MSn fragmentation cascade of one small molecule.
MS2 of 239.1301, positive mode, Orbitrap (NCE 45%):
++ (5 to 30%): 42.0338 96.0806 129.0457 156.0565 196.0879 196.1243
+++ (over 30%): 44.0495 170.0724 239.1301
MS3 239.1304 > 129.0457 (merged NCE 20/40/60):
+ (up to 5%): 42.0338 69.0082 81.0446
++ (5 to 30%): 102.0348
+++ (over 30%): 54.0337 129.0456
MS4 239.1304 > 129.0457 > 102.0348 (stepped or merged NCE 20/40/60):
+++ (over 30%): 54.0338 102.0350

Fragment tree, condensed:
C11H16FN4O+ -(C6H10N2)-> C5H6FN2O+ -(CHN)-> C4H5FNO+
{"adduct": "[M+H]+", "formula": "C11H15FN4O", "smiles": "O=c1[nH]c(N2CC3CNCC3C2)nc(C)c1F"}
